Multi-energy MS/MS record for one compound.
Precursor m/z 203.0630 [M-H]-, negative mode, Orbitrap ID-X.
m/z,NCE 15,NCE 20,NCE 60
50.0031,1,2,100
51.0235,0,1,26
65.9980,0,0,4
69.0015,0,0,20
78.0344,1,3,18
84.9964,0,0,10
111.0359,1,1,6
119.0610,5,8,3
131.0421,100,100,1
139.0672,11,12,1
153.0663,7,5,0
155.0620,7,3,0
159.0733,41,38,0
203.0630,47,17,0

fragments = 159.0733 C7H9F2N2-; 139.0672 C7H8FN2-; 131.0421 C5H5F2N2-
formula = C8H10F2N2O2
smiles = CCn1nc(C)c(C(=O)O)c1C(F)F
